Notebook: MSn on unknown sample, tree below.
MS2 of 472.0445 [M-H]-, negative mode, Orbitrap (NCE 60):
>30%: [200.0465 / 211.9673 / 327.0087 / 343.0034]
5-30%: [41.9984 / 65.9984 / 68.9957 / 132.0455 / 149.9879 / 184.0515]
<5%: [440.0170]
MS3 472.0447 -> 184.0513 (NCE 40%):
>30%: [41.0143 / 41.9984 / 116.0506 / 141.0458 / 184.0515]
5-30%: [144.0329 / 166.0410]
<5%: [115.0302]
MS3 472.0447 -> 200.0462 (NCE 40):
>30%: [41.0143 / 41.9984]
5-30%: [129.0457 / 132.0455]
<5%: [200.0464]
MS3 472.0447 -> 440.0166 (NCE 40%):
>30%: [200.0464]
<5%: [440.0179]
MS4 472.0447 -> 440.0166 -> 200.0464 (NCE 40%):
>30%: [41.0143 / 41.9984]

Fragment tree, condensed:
C20H15Cl2F3N3O3- -(C10H9Cl2F3O2)-> C10H6N3O-
C20H15Cl2F3N3O3- -(CH4O)-> C19H11Cl2F3N3O2- -(C9H5Cl2F3)-> C10H6N3O2-
Write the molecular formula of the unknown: C20H16Cl2F3N3O3. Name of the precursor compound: Fluxametamide. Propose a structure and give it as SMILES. CON=CNC(=O)c1ccc(C2=NOC(c3cc(Cl)cc(Cl)c3)(C(F)(F)F)C2)cc1C.
